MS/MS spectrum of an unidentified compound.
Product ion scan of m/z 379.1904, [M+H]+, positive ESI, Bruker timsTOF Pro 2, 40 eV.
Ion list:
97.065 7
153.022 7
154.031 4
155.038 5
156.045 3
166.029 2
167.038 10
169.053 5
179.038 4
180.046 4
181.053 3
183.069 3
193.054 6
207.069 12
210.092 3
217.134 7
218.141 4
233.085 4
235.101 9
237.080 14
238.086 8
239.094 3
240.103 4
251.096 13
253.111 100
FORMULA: C19H27ClN4O2
SMILES: CC(C)Cc1noc(CNc2cc(Cl)ccc2N2CCC(CO)CC2)n1
